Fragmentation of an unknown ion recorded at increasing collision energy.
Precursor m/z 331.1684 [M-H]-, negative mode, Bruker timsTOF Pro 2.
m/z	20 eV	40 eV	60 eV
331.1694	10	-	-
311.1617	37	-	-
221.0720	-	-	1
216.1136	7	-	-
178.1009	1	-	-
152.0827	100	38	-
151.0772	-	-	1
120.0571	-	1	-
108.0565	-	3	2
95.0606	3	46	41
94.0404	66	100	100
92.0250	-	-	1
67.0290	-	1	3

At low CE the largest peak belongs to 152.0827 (C7H10N3O-); by high CE, 94.0404 (C4H4N3-) is largest.
fragments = 311.1617 C16H19N6O-; 152.0827 C7H10N3O-; 95.0606 C5H7N2-; 94.0404 C4H4N3-
formula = C16H21FN6O
smiles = CCc1cc(C(=O)N(C)CC2CC(F)CN2c2ccncn2)[nH]n1
